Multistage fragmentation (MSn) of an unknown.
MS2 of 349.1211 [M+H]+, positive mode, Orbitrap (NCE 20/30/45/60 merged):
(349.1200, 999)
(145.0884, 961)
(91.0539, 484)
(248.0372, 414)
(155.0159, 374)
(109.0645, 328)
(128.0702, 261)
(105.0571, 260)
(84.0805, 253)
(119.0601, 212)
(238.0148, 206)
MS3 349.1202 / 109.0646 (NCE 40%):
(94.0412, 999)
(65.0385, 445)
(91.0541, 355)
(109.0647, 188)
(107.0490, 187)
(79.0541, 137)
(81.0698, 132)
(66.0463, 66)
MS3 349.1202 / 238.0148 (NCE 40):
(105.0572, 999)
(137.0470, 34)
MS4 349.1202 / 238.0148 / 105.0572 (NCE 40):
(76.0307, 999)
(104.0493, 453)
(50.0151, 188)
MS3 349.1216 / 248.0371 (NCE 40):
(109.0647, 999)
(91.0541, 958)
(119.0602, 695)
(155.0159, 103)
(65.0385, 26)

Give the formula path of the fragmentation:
C17H21N2O4S+, minus C5H11NO gives C12H10NO3S+
{"formula": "C17H20N2O4S", "smiles": "O=C(c1ccn(S(=O)(=O)c2ccc(C)cc2)c1)N1CCC(CO)C1"}
